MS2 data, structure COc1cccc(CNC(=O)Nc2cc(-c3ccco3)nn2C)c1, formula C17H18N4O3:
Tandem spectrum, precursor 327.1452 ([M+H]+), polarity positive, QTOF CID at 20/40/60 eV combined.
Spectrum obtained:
strong (>30%): 164.083 [C8H10N3O+] 190.062 [C9H8N3O2+] 327.146 [C17H19N4O3+]
medium (5-30%): 92.050 [C6H6N+] 119.061 [C7H7N2+] 121.040 121.065 [C8H9O+] 136.088 [C7H10N3+] 149.059 [C9H9O2+] 162.067 [C8H8N3O+]
weak (<5%): 105.046 [C6H5N2+] 135.056 [C7H7N2O+]
Collision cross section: 178.2
